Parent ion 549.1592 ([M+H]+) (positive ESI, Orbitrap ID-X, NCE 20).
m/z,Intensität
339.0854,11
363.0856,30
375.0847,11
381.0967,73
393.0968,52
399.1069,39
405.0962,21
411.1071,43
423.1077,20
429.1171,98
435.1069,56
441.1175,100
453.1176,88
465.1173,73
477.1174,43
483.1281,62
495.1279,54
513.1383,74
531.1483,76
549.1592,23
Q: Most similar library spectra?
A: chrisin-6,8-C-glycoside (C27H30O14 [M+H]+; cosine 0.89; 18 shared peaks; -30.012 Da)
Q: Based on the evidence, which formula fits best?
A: C26H28O13
Q: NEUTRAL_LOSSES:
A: H2O (water) to 531.1483, H4O2 (two waters) to 513.1383
Q: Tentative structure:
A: O=c1cc(-c2ccccc2)oc2c(C3OCC(O)C(O)C3O)c(O)c(C3OC(CO)C(O)C(O)C3O)c(O)c12
Q: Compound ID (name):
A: Chrysin 6-C-glucoside 8-C-arabinoside
Q: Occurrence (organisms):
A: Scutellaria baicalensis
